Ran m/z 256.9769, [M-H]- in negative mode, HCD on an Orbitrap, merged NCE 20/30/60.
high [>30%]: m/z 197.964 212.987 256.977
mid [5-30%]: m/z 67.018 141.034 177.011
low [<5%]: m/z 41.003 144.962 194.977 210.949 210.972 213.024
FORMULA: C11H8Cl2O3
SMILES: O=C(O)C1CC1C(=O)c1ccc(Cl)c(Cl)c1
